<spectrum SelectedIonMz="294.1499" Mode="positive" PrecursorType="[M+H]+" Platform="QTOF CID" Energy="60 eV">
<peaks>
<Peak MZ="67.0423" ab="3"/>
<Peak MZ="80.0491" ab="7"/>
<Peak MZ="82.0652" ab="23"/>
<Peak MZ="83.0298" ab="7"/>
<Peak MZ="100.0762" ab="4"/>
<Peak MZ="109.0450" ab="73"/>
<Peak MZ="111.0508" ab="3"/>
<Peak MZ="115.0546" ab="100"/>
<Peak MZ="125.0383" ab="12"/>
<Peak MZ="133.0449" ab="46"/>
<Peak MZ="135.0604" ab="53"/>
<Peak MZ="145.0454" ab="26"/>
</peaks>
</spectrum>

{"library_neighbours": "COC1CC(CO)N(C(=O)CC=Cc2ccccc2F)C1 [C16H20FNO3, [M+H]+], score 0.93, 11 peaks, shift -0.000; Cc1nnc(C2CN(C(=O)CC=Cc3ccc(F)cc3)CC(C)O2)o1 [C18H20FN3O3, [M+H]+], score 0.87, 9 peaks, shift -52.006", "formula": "C16H20FNO3", "smiles": "COC1CC(CO)N(C(=O)CC=Cc2ccc(F)cc2)C1"}
